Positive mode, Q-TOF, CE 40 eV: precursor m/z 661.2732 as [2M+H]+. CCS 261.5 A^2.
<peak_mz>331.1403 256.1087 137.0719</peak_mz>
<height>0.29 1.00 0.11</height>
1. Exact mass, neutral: 330.1328
2. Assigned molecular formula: C16H18N4O4
3. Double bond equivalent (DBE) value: 10
4. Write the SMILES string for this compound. Cc1c(C(=O)Nc2ccc(C(=O)NCC(=O)O)cc2)c(C)nn1C
